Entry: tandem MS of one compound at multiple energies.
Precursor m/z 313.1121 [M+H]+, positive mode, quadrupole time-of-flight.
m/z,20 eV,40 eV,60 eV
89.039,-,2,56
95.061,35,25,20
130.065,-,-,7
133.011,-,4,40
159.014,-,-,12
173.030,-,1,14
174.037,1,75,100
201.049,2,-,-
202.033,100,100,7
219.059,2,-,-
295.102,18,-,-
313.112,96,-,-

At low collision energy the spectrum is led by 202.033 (C11H8NOS+); at high energy, 174.037 (C10H8NS+) takes over.
{"formula": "C16H16N4OS", "smiles": "C(Cc1ncc[nH]1)NC(=O)c1ccc(-c2csc(C)n2)cc1"}
